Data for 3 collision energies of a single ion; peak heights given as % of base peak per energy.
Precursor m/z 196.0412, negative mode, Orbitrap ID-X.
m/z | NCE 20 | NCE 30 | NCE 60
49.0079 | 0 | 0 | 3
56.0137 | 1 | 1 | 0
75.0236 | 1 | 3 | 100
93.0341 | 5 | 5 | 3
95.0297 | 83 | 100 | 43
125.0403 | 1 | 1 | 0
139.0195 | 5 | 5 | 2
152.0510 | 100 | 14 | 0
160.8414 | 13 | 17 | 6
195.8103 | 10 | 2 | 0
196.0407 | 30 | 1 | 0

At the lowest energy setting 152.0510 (C8H7FNO-) is the base peak; at the highest, 75.0236 (C6H3-) is.
Question: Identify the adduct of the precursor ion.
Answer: [M-H]-
Question: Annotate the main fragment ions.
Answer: 152.0510 C8H7FNO-, 95.0297 C6H4F-, 75.0236 C6H3-
Question: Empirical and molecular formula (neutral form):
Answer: C9H8FNO3
Question: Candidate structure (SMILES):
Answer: c1ccc(F)cc1C(=O)NCC(=O)O
